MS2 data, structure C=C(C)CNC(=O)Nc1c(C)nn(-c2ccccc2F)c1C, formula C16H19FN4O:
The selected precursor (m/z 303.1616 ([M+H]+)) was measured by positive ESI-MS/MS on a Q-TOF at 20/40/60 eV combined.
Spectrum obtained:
**s, over 30%** 303.162 [C16H20FN4O+], 232.089 [C12H11FN3O+], 136.056
**m, 5 to 30%** 189.083 [C11H10FN2+], 122.046, 121.040 [C6H5N2O+], 95.061 [C5H7N2+], 95.030 [C6H4F+]
**w, up to 5%** 163.068, 148.056, 111.051, 109.045 [C7H6F+]
